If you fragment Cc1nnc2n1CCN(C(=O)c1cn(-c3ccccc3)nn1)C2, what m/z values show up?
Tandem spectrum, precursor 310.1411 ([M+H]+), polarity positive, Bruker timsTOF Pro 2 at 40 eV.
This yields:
Intense, > 30 %:
116.050 137.083 [C6H9N4+] 144.045 146.061
Moderate, 5–30 %:
77.039 [C6H5+] 96.056 [C4H6N3+] 104.050 110.072 [C5H8N3+] 118.065 130.066 139.098 [C6H11N4+] 240.125
CCS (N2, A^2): 178.8
